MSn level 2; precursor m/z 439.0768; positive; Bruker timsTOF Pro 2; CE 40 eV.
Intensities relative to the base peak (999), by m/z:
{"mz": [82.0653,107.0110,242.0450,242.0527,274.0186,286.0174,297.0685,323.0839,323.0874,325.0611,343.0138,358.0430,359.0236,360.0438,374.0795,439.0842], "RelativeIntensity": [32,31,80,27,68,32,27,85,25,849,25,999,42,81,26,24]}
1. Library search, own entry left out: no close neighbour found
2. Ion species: [M+Na]+
3. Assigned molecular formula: C20H20N2O4S2
4. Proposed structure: C(c1ccco1)n1c(SC2CCOC2=O)nc2sc3c(c2c1=O)CCC(C)C3
